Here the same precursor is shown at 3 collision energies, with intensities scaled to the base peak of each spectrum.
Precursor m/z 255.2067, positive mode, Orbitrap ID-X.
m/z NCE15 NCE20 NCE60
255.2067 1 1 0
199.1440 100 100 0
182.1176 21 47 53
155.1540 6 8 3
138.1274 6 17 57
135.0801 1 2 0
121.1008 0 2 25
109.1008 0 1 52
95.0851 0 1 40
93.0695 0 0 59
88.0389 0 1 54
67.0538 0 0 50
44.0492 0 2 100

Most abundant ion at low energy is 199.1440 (C10H19N2O2+); at high energy it is 44.0492 (C2H6N+).
Ion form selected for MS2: [M+H]+. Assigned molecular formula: C14H26N2O2. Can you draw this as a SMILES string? CC(C)(C)OC(=O)N1CCC2(CCC(N)C2)CC1.
